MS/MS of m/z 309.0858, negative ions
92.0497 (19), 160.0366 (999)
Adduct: [M-H]-
From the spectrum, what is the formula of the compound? C15H13F3N2O2
Propose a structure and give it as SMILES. O=C(Nc1cccc(C(F)(F)F)c1)OCCc1ccccn1
Instrument: Orbitrap ID-X
Collision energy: NCE 20%
